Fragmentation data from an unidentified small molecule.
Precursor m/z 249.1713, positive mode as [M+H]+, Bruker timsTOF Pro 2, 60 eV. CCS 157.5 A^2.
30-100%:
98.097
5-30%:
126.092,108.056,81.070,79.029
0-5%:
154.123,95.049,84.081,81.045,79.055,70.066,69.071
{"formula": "C13H20N4O", "smiles": "C1(=O)CCCCCN1CCCNc1cnccn1"}
